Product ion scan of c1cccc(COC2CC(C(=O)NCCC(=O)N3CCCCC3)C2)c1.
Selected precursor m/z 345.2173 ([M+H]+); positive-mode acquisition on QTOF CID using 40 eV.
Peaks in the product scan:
      m/z  Height %       ion
   86.098        18   C5H12N+
   91.055       100     C7H7+
  110.061         3   C6H8NO+
  112.077         6  C6H10NO+
  120.082         4   C8H10N+
  128.108         3  C7H14NO+
  140.108        46  C8H14NO+
  157.134         5 C8H17N2O+
